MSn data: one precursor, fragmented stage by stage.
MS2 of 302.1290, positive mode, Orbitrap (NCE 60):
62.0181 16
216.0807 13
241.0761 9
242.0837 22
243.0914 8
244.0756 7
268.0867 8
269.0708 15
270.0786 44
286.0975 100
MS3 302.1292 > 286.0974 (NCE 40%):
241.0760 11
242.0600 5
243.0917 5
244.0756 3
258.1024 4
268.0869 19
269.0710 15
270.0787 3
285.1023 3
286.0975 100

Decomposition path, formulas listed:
C19H16N3O+ -(CH4)-> C18H12N3O+
{"adduct": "[M+H]+", "formula": "C19H15N3O", "smiles": "c1ccc(-c2c(OC)nc(N)c(C#N)c2-c2ccccc2)cc1"}
